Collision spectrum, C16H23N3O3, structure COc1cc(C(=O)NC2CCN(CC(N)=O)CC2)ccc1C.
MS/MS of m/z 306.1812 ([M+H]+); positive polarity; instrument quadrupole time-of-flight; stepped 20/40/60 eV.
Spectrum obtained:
TALL: 306.182 [C16H24N3O3+]	149.060 [C9H9O2+]	91.055 [C7H7+]
MEDIUM: 261.160 [C15H21N2O2+]	141.103 [C7H13N2O+]	121.066 [C8H9O+]	106.042	96.082 [C6H10N+]	77.039 [C6H5+]
SHORT: 218.117 [C13H16NO2+]	105.034 [C7H5O+]	84.081 [C5H10N+]
Collision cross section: 178.5
